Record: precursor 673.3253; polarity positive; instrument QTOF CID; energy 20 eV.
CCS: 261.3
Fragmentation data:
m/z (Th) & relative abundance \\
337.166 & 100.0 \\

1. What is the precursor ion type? [2M+H]+
2. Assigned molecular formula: C19H20N4O2
